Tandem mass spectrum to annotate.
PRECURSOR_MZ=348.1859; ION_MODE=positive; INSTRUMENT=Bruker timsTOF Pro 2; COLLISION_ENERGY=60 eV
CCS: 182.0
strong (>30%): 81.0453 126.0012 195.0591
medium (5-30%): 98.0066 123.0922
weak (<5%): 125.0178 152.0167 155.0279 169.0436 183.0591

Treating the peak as [M+H]+ leaves a neutral of 348.1859 - 1.0073 = 347.1786 Da.
Elemental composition C17H25N5OS (+1.8 ppm, RDBE 8), picked from 35 formulas within 10 ppm.
Peak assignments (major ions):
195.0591 C9H11N2OS+, loss of C8H15N3
126.0012 C5H4NOS+, loss of C12H22N4
123.0922 C7H11N2+, loss of C10H15N3OS
98.0066 C4H4NS+, loss of C13H22N4O
81.0453 C4H5N2+, loss of C13H21N3OS
The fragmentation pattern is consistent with Cc1nc(C(=O)N2CCCN(Cc3nccn3C(C)C)CC2)cs1, formula C17H25N5OS.
